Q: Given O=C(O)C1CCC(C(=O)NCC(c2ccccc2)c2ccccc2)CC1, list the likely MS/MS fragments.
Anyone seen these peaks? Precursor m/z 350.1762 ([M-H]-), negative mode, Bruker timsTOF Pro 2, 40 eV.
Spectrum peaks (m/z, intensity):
152.071 7 C8H10NO2-
153.055 6 C8H9O3-
165.071 4 C13H9-
167.087 100 C13H11-
182.082 6 C9H12NO3-
